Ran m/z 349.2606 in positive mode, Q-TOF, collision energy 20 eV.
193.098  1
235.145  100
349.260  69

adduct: [M+H]+
neutral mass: 348.2525
candidate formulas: C19H32N4O2 (+2.3 ppm), C14H33ClN8 (+4.7 ppm), C17H31F3N4 (+9.3 ppm); 13 CHNOPSFCl formulas within 10 ppm
formula: C19H32N4O2
fragments: 235.145 C13H19N2O2+
smiles: CCCN(CCN1CCN(CC)CC1)C(=O)c1cc(CC)[nH]c(=O)c1
name: 6-ethyl-N-[2-(4-ethylpiperazin-1-yl)ethyl]-2-oxo-N-propyl-1,2-dihydropyridine-4-carboxamide
